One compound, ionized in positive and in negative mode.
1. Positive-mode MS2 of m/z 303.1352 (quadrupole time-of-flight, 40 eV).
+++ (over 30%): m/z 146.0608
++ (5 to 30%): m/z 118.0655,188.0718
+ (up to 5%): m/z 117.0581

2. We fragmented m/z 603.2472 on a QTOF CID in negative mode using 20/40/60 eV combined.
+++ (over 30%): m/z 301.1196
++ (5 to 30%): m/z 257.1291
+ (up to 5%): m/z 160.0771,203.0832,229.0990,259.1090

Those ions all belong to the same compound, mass 302.1279 from 303.1352 as [M+H]+; 302.1272 from 603.2472 as [2M-H]-.
{"formula": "C16H18N2O4", "fragments": "from the [M+H]+ precursor, 188.0718 C11H10NO2+; 146.0608 C9H8NO+; 118.0655 C8H8N+", "smiles": "CC(=O)N1CCc2cc(C(=O)NC3CC(C(=O)O)C3)ccc21", "name": "(1s,3s)-3-(1-acetyl-2,3-dihydro-1H-indole-5-amido)cyclobutane-1-carboxylic acid"}
